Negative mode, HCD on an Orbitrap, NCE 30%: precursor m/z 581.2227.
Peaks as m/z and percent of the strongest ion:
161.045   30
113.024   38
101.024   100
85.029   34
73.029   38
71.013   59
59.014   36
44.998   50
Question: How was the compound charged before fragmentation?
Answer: [M+HCOO]-
Question: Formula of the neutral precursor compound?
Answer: C27H36O11
Question: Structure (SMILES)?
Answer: c1cc(OC)c(OC)cc1C1Oc2c(OC)cc(CCCO)cc2C1COC1OC(CO)C(O)C(O)C1O
